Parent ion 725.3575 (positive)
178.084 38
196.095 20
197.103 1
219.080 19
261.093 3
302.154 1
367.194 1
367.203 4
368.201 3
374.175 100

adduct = [2M+Na]+
neutral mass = 351.1846
formula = C19H26FNO4
fragments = 196.095 C8H15NNaO3+; 178.084 C8H13NNaO2+
smiles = CC(CCc1ccccc1F)C(=O)N(CCC(=O)O)C1CCOCC1
instrument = Bruker timsTOF Pro 2
collision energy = 60 eV
ccs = 265.0
